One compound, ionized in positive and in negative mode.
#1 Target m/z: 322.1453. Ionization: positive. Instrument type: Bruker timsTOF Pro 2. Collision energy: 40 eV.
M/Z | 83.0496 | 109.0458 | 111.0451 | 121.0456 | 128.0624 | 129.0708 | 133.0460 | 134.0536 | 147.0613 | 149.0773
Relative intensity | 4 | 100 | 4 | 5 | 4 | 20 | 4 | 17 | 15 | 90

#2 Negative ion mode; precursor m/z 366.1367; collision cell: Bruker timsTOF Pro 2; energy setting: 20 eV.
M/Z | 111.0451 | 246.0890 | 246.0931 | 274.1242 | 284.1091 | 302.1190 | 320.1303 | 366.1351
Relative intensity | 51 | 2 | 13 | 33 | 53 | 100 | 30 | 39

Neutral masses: 321.1380 from 322.1453 as [M+H]+; 321.1385 from 366.1367 as [M+HCOO]-.
{"formula": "C17H20FNO4", "fragments": "from the [M+HCOO]- precursor, 320.1303 C17H19FNO4-; 302.1190 C17H17FNO3-; 284.1091 C17H15FNO2-; 274.1242 C16H17FNO2-; 111.0451 C6H7O2-", "smiles": "O=C(NC1CC(c2ccccc2F)C1)C1=CC(O)C(O)C(O)C1"}
